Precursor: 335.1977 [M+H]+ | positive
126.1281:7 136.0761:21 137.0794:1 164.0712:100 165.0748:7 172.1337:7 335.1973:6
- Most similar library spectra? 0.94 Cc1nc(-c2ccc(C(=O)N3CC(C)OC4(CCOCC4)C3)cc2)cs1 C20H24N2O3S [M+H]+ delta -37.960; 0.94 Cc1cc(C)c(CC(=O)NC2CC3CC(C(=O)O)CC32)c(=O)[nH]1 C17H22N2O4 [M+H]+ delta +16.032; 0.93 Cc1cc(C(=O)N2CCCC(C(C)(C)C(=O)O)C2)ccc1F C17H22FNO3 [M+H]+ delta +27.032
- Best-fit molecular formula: C18H26N2O4
- Peak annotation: 172.1337 C9H18NO2+, 164.0712 C9H10NO2+, 136.0761 C8H10NO+, 126.1281 C8H16N+
- Propose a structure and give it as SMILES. Cc1cc(C)c(CC(=O)NC(C(=O)O)C2CCCCCC2)c(=O)[nH]1
- Instrument: Bruker timsTOF Pro 2
- Energy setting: 20 eV
- Collision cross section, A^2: 186.1
